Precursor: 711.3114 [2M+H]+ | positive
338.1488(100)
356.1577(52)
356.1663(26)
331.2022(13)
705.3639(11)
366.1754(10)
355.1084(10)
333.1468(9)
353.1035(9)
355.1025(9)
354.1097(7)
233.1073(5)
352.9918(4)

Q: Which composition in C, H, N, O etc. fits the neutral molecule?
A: C19H21N3O4
Q: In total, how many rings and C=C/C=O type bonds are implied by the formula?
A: 11
Q: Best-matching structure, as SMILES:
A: C1(=O)CCC(NC(=O)c2ccc(Oc3cccc(OC)c3)cn2)C(C)N1
Q: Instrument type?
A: Bruker timsTOF Pro 2
Q: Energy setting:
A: 40 eV
Q: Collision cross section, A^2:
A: 255.8
